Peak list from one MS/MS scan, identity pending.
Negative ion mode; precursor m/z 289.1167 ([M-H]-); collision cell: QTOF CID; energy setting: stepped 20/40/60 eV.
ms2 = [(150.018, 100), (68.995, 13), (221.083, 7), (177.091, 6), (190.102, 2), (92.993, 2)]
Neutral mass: 290.1242. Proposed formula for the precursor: C13H16F3N2O2-. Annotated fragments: 150.018 C5H3F3NO-, 68.995 CF3-. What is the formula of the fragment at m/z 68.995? CF3-. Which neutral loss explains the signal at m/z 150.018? C8H13NO. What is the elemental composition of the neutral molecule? C13H17F3N2O2. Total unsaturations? 5. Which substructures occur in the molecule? amide; trifluoromethyl. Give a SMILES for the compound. Cc1noc(C(F)(F)F)c1C(=O)NC1CCC(C)CC1.
